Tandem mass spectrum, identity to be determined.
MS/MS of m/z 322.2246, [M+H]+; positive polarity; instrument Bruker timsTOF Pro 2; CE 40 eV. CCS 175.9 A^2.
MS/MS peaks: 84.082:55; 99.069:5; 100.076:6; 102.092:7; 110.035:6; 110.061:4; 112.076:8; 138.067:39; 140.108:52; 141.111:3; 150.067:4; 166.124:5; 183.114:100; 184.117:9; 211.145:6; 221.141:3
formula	C16H27N5O2
smiles	CCn1cc(NC(=O)N2CCC(N3CCOC(C)C3)CC2)cn1
